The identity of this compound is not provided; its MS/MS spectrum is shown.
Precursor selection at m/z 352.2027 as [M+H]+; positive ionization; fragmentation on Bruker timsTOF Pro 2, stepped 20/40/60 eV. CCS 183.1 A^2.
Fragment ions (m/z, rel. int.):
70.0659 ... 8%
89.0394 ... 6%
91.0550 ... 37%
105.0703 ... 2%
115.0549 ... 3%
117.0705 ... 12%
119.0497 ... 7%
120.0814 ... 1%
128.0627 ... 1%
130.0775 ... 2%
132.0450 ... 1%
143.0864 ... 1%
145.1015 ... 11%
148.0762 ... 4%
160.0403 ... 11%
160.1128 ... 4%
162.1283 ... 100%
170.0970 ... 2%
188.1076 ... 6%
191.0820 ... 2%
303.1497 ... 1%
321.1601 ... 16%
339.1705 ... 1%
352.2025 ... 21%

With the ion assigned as [M+H]+, the free molecule has mass 352.2027 - 1.0073 = 351.1954.
Candidates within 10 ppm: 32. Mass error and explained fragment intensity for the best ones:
C18H26FN3O3 -1.1 ppm, 99%
C21H25N3O2 +2.1 ppm, 99%
C16H26ClN7 +4.6 ppm, 94%
C14H22FN9O +6.5 ppm, 94%
Result: C21H25N3O2 (+2.1 ppm, RDBE 11). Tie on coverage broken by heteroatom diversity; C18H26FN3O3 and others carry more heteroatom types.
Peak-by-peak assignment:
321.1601 C20H21N2O2+, loss of methylamine (CH5N)
162.1283 C11H16N+, loss of C10H10N2O2
160.0403 C9H6NO2+, loss of C12H20N2
145.1015 C11H13+, loss of C10H13N3O2
117.0705 C9H9+, loss of C12H17N3O2
91.0550 C7H7+, loss of C14H19N3O2; benzyl/tropylium
70.0659 C4H8N+, loss of C17H18N2O2; pyrrolinium (proline/pyrrolidine immonium)
Candidate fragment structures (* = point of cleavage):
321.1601 *C(=O)c1cccc(CNC(=O)N2CCCC2Cc2ccccc2)c1
162.1283 *N1CCCC1Cc1ccccc1
160.0403 *C(=O)NCc1cccc(C(*)=O)c1
145.1015 *CCCC(*)Cc1ccccc1
It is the C21H25N3O2 compound drawn as CNC(=O)c1cccc(CNC(=O)N2CCCC2Cc2ccccc2)c1.
Be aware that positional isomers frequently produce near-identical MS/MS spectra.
